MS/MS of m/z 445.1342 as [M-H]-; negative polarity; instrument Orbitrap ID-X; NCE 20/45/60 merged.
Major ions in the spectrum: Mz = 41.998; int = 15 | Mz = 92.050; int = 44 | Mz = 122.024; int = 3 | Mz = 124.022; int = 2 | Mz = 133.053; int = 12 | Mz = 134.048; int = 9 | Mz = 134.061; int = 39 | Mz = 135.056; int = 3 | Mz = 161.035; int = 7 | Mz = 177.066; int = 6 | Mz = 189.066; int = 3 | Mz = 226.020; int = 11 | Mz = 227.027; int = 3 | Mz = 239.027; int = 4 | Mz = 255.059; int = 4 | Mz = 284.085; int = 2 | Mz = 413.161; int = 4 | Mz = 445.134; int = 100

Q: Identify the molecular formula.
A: C24H22N4O3S
Q: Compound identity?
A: 4-ACETAMIDO-N-[(6-ETHYL-5-OXO-5,6-DIHYDROPYRIDO[2,3-B][1,5]BENZOTHIAZEPIN-9-YL)METHYL]BENZAMIDE
Q: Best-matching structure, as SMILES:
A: CCN1C(=O)c2cccnc2Sc2cc(CNC(=O)c3ccc(NC(C)=O)cc3)ccc21
